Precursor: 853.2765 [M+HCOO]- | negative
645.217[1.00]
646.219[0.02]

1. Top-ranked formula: C38H48O19
2. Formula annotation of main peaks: 645.217 C32H37O14-
3. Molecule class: Phenylpropanoids and polyketides > Flavonoids > Flavonoid glycosides
4. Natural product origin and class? Shikimates and Phenylpropanoids > Flavonoids
5. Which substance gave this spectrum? Epimedin B
6. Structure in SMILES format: COc1ccc(-c2oc3c(CC=C(C)C)c(OC4OC(CO)C(O)C(O)C4O)cc(O)c3c(=O)c2OC2OC(C)C(O)C(O)C2OC2OCC(O)C(O)C2O)cc1
7. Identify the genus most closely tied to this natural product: Epimedium
8. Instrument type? Orbitrap ID-X
9. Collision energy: NCE 15%
